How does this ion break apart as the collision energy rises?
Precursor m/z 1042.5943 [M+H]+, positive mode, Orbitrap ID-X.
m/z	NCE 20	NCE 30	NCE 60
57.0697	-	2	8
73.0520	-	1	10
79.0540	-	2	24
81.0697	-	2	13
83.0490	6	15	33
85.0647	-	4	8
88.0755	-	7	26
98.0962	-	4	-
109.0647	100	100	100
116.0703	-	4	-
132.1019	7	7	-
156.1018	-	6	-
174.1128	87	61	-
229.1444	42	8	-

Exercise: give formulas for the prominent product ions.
229.1444 C12H21O4+; 109.0647 C7H9O+; 88.0755 C4H10NO+; 83.0490 C5H7O+; 81.0697 C6H9+; 79.0540 C6H7+
Which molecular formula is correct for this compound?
C53H87NO19
What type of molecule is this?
Carbohydrates and carbohydrate conjugates
NP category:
Polyketides; Macrolides
SMILES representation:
CCC1OC(=O)CC(OC(C)=O)C(C)C(OC2OC(C)C(OC3CC(C)(O)C(OC(=O)CC(C)C)C(C)O3)C(N(C)C)C2O)C(CC=O)CC(C)C(=O)C=CC(C)=CC1COC1OC(C)C(O)C(OC)C1OC
Compound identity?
Tylvalosin
List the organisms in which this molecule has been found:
Streptomyces thermotolerans
